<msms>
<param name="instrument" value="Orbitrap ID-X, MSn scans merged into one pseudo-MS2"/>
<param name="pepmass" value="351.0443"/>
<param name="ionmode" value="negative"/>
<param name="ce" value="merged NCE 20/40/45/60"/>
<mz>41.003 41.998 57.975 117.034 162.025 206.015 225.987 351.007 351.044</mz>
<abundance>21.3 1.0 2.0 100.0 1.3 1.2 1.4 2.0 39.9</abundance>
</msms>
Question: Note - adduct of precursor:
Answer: [M-H]-
Question: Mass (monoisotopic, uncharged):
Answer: 352.0518
Question: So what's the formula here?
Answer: C18H12N2O4S
Question: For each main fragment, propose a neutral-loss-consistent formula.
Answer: 117.034 C8H5O-; 41.003 C2HO-
Question: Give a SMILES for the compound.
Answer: COC(=O)c1ccc2nc(NC(=O)c3cc4ccccc4o3)sc2c1
Question: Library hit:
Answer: methyl 2-[(1-benzofuran-2-ylcarbonyl)amino]-1,3-benzothiazole-6-carboxylate
